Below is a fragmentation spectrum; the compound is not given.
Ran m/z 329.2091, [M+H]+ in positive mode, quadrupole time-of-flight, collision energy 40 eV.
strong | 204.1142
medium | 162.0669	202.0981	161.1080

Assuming [M+H]+, what neutral mass results? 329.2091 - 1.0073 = 328.2018 Da.
25 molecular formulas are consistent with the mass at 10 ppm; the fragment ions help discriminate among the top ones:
C9H26ClFN10 +1.1 ppm, 100%
C19H27F3O +1.3 ppm, 95%
C14H25FN6O2 -1.5 ppm, 100%
C17H24N6O +2.0 ppm, 100%
C21H28O3 -6.2 ppm, 95%
Tie-break: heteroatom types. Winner C17H24N6O (+2.0 ppm, RDBE 9); runner-up C9H26ClFN10 needs more element kinds.
Fragment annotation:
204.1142 C11H14N3O+, loss of C6H11N3
202.0981 C11H12N3O+, loss of C6H13N3
162.0669 C8H8N3O+, loss of C9H17N3
161.1080 C10H13N2+, loss of C7H12N4O
Q: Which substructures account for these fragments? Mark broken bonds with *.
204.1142 *C(=O)NCc1ccc(N2CCCC2)nc1
202.0981 *C(=O)NCc1ccc(N2CCCC2)nc1
162.0669 *c1ccc(CNC(=O)N(*)C)cn1
161.1080 *Cc1ccc(N2CCCC2)nc1
Assigned: 3-methyl-3-[(1-methyl-1H-pyrazol-4-yl)methyl]-1-{[6-(pyrrolidin-1-yl)pyridin-3-yl]methyl}urea / C17H24N6O / CN(Cc1cnn(C)c1)C(=O)NCc1ccc(N2CCCC2)nc1
